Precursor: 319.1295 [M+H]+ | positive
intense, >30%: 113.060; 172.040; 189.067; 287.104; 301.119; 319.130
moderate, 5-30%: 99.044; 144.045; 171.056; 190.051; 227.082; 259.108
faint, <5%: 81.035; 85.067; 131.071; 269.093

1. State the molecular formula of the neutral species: C16H18N2O5
2. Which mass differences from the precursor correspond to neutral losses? H2O (water) to 301.119, CH4O (methanol) to 287.104
3. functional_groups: carboxylic acid; amide; methoxy; benzene ring; pyridine
4. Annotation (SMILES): C(=O)(O)CC(C)(COC)NC(=O)c1cc2ccccc2c(=O)[nH]1
5. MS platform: Bruker timsTOF Pro 2
6. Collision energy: 20 eV
